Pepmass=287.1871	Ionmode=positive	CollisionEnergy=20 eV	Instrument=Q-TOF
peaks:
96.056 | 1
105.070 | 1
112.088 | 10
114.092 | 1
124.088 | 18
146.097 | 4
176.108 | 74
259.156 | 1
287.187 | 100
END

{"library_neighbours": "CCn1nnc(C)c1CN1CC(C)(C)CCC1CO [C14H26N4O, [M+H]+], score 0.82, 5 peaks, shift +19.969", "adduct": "[M+H]+", "neutral_mass": "286.1794", "formula": "C16H22N4O", "fragments": "176.108 C11H14NO+; 146.097 C10H12N+; 124.088 C6H10N3+; 112.088 C5H10N3+", "smiles": "CCn1nnc(C)c1CN1CCOC(c2ccccc2)C1"}
